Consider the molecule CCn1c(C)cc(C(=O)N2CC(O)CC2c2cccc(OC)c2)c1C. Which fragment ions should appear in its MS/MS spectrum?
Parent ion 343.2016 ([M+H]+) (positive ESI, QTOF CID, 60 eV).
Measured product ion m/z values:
strong (>30%): 120.057 [C8H8O+] 122.060 [C7H8NO+] 150.092 [C9H12NO+]
medium (5-30%): 77.039 [C6H5+] 79.054 [C6H7+] 91.054 [C7H7+] 94.065 [C6H8N+] 96.081 [C6H10N+] 103.055 [C8H7+] 105.070 [C8H9+] 107.073 [C7H9N+] 115.054 [C9H7+] 116.062 [C9H8+] 124.112 [C8H14N+] 127.055 [C10H7+] 128.062 [C10H8+] 135.081 [C9H11O+] 144.057 [C10H8O+] 159.068 [C10H9NO+] 160.053 [C10H8O2+]
Collision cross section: 185.3
